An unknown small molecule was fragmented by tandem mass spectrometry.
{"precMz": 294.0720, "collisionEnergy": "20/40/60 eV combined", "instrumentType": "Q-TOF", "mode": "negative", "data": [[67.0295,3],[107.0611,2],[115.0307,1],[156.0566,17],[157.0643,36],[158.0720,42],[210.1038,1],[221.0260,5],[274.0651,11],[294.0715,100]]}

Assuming [M-H]-, what neutral mass results? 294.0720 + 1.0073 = 295.0793 Da.
Of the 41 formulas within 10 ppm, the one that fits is C13H14FN3O2S (+0.7 ppm, RDBE 8).
Can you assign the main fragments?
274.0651 C13H12N3O2S-, loss of hydrogen fluoride (FH)
221.0260 C9H7N3O2S-, loss of C4H6F
158.0720 C9H8N3-, loss of C4H5FO2S
156.0566 C9H6N3-, loss of C4H7FO2S
Structure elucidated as O=S(=O)(CC1(F)CC1)Nc1cccc(-n2ccnc2)c1; its formula is C13H14FN3O2S.
